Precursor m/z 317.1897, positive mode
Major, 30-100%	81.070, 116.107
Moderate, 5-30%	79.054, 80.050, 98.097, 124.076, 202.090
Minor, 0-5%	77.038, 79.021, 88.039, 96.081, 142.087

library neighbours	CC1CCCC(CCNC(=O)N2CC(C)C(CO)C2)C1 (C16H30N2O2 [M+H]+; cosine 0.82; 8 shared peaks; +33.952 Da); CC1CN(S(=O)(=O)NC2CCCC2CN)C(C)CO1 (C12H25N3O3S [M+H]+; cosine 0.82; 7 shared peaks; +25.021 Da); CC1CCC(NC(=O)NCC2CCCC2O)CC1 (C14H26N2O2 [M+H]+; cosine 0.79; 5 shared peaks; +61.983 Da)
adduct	[M+H]+
candidate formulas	C15H28N2O3S (+1.1 ppm), C15H26ClFN4 (-1.8 ppm), C11H27F2N4O2P (-4.9 ppm), C15H28F4S (-7.5 ppm); 21 CHNOPSFCl formulas within 10 ppm
formula	C15H28N2O3S
fragments	202.090 C9H16NO2S+; 124.076 C7H10NO+; 116.107 C6H14NO+; 98.097 C6H12N+; 81.070 C6H9+; 80.050 C5H6N+; 79.054 C6H7+; 79.021 C2H7OS+
rdbe	3
smiles	CCS(=O)C1CCCCC1NC(=O)N1CCCC(CO)C1
instrument	Bruker timsTOF Pro 2
collision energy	40 eV
ccs	171.1
